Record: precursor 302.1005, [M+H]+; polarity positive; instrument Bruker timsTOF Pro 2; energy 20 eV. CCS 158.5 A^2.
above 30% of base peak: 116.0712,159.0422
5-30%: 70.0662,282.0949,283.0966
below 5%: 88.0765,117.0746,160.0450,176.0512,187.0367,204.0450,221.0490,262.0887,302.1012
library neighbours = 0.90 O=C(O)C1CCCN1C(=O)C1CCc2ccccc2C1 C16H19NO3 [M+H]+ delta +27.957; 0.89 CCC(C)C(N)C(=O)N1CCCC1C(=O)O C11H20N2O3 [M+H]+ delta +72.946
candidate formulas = C14H14F3NO3 (+2.1 ppm), C11H19Cl2F2N3 (+2.7 ppm), C10H13F2N7S (+3.7 ppm), C8H17ClFN5O4 (-6.9 ppm); 45 CHNOPSFCl formulas within 10 ppm
formula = C14H14F3NO3
groups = carboxylic acid; amide; benzene ring; trifluoromethyl
name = 2-{N-cyclopropyl-2-[2-(trifluoromethyl)phenyl]acetamido}acetic acid
smiles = C(F)(F)(F)c1ccccc1CC(=O)N(CC(=O)O)C1CC1
